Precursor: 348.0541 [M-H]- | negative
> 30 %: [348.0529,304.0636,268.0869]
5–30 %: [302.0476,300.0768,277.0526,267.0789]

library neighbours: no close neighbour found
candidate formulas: C19H12ClN3O2 (-1.2 ppm), C14H12ClF4N3O (+2.5 ppm), C12H12ClN9S (-3.2 ppm), C9H21ClN3O5PS (-4.1 ppm); 49 CHNOPSFCl formulas within 5 ppm
formula: C19H12ClN3O2
smiles: O=C(O)c1ccc2c(c1)nc(Nc1cccc(Cl)c1)c1ccncc12
name: Silmitasertib
instrument: Orbitrap ID-X
collision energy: NCE 45
